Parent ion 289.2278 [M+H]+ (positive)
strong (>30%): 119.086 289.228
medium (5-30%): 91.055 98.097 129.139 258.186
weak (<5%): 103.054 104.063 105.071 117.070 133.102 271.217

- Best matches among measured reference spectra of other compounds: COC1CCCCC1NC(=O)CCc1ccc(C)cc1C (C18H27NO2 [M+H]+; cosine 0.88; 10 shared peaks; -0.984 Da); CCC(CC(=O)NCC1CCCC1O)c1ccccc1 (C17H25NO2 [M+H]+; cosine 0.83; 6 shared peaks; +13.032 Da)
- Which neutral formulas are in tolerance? C18H28N2O (+1.2 ppm), C15H29FN2O2 (-2.7 ppm), C16H33O2P (-4.5 ppm), C17H33ClO (-5.1 ppm), C11H25FN8 (+6.6 ppm)
- Assigned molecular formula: C18H28N2O
- Precursor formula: C18H29N2O+
- Groups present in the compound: amide, secondary amine, benzene ring, piperidine
- Proposed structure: N1(C(=O)CCc2ccc(C)cc2C)CCCC(CNC)C1
- State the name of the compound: 3-(2,4-dimethylphenyl)-1-{3-[(methylamino)methyl]piperidin-1-yl}propan-1-one
- Instrument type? Bruker timsTOF Pro 2
- CE: 20/40/60 eV combined
- Collision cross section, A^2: 164.0
